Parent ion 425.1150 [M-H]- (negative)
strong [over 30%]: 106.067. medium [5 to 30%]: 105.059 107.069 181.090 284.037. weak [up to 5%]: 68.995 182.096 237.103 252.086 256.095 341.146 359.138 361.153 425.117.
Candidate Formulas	C20H21F3N2O3S (-0.5 ppm), C18H32ClO3PS2 (+0.9 ppm), C15H25ClF2N6S2 (-3.7 ppm), C17H23ClN6O3S (-4.2 ppm), C17H27FO7S2 (+9.5 ppm); 258 CHNOPSFCl formulas within 10 ppm
Formula	C20H21F3N2O3S
Smiles	Cc1cccc(NS(=O)(=O)c2cccc(C(=O)N3CCCC(C(F)(F)F)C3)c2)c1
Instrument	Bruker timsTOF Pro 2
Collision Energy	60 eV
Ccs	192.1
